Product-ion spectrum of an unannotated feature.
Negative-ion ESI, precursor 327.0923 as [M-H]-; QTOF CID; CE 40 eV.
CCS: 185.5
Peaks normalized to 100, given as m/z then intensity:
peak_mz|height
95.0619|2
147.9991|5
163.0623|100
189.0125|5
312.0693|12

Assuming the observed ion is [M-H]-, M is 327.0923 + 1.0073 = 328.0996 Da.
Of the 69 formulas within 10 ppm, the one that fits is C16H16N4O2S (+0.5 ppm, RDBE 11).
Interpreting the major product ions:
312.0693 C15H12N4O2S-, loss of a methyl radical (CH3)
189.0125 C9H5N2OS-, loss of C7H10N2O
Annotated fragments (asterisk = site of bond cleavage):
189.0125 *Nc1nc(-c2ccc(O*)cc2)cs1
Compound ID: N-[4-(4-methoxyphenyl)-1,3-thiazol-2-yl]-1,3-dimethyl-1H-pyrazole-5-carboxamide; molecular formula C16H16N4O2S; SMILES COc1ccc(-c2csc(NC(=O)c3cc(C)nn3C)n2)cc1
Caveat: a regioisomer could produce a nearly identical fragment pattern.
